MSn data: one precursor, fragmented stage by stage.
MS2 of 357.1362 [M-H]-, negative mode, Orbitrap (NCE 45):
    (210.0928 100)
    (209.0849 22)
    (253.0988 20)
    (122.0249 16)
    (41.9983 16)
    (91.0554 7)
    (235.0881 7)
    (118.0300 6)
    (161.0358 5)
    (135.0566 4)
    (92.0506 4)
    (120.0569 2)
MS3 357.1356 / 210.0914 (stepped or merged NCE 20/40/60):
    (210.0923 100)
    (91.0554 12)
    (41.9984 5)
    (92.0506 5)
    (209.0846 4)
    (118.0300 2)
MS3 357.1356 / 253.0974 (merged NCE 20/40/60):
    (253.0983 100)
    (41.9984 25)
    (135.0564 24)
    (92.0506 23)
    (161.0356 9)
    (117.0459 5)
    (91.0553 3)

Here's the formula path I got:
C21H17N4O2-, minus C7H5N3O gives C14H12NO-
C21H17N4O2-, minus C6H4N2 gives C15H13N2O2-
- Neutral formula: C21H18N4O2
- SMILES: Cc1cccc(C(=O)Nc2ccc(C(=O)NN=Cc3cccnc3)cc2)c1
